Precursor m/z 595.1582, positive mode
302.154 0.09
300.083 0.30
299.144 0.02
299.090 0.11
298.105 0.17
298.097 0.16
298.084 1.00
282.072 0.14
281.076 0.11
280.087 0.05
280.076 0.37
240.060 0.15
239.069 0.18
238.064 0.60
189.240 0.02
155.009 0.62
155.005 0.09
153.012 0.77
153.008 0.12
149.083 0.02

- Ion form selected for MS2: [2M+H]+
- Give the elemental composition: C14H16ClNO4
- Contained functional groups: carboxylic acid; amide; benzene ring; morpholine; aryl chloride
- Suggested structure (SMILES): Cc1cccc(C(=O)N2CCOCC2CC(=O)O)c1Cl
- Instrument: Bruker timsTOF Pro 2
- Which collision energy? 20/40/60 eV combined
